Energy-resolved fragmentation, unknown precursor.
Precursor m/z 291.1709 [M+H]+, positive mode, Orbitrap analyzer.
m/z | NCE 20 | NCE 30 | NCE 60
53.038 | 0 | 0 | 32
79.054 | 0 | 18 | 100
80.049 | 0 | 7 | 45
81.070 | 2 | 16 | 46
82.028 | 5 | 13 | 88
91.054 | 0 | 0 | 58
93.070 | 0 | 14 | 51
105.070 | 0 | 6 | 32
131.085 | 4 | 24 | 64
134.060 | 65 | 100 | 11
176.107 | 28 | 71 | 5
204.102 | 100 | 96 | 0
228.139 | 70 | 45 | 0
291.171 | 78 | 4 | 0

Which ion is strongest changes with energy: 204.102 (C12H14NO2+) at the low end, 79.054 (C6H7+) at the high end.
Fragmentation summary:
228.139 C15H18NO+; 204.102 C12H14NO2+; 176.107 C11H14NO+; 134.060 C8H8NO+; 131.085 C10H11+; 105.070 C8H9+; 93.070 C7H9+; 91.054 C7H7+
Which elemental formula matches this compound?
C16H22N2O3
Canonical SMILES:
CC(=CC=CC=CCc1cnco1)C(O)C(C)(C)C(N)=O
Which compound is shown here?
Phthoxazolin
Best-documented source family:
Streptomycetaceae
